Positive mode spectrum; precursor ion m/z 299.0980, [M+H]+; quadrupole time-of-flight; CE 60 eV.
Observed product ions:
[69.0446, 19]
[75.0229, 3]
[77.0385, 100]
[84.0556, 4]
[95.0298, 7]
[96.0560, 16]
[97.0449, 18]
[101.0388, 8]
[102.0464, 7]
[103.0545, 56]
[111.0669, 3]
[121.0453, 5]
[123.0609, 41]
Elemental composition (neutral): C12H15FN4O2S. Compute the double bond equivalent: 7. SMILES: Cc1cc(S(=O)(=O)NCc2ncn(C)n2)cc(C)c1F.
